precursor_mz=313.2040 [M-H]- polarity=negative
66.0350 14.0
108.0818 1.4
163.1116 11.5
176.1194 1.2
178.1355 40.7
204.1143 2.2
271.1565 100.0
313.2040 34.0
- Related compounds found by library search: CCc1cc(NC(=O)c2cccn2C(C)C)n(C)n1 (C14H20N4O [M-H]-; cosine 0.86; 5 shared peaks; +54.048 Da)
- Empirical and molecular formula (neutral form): C18H26N4O
- Label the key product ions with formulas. 271.1565 C15H19N4O-, 178.1355 C10H16N3-, 66.0350 C4H4N-
- Characteristic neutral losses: C3H6 (propene) to 271.1565
- Groups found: amide, pyrazole
- Putative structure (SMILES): CC(C)n1cccc1C(=O)Nc1cc(C2CCCCC2)nn1C
- Instrument: Bruker timsTOF Pro 2
- CE: 40 eV
- CCS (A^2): 190.2
